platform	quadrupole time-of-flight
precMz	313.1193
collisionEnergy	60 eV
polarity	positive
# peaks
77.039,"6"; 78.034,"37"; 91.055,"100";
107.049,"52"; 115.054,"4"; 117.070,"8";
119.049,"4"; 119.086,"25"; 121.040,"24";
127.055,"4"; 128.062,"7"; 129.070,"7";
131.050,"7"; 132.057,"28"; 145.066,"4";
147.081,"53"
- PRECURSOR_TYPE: [M+H]+
- Formula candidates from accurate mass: C10H13F5N6 (-0.5 ppm), C20H15F3 (-1.8 ppm), C8H18FN6O4P (+2.9 ppm), C17H16N2O4 (+3.3 ppm), C12H22F2N2OS2 (-6.9 ppm); 52 CHNOPSFCl formulas within 10 ppm
- Neutral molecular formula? C17H16N2O4
- Assign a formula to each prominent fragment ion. 147.081 C10H11O+, 107.049 C7H7O+, 91.055 C7H7+
- Degree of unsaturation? 11
- Inferred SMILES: O=C(NC1CCCOc2ccccc21)c1ccc(C(=O)O)nc1
